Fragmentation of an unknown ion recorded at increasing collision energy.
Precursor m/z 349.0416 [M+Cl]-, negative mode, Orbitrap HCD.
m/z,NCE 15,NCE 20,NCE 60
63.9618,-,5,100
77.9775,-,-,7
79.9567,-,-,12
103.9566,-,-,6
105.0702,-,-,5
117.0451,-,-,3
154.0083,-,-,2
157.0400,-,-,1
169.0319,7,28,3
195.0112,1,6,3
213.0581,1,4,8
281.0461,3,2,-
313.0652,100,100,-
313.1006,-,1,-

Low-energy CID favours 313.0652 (C16H13N2O3S-), whereas high-energy CID favours 63.9618 (O2S-).
1. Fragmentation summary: 313.0652 C16H13N2O3S-; 79.9567 O3S-; 63.9618 O2S-
2. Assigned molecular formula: C16H14N2O3S
3. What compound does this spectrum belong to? 2-(benzylsulfonyl)-N-(4-cyanophenyl)acetamide
4. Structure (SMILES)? N#Cc1ccc(NC(=O)CS(=O)(=O)Cc2ccccc2)cc1
